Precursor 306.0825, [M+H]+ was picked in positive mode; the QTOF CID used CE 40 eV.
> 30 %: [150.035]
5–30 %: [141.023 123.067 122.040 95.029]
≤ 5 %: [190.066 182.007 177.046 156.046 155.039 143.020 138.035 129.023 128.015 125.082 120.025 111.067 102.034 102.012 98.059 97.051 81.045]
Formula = C13H12FN5OS
Smiles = Nc1nnc(SCc2nc3cc(F)ccc3o2)n1C1CC1
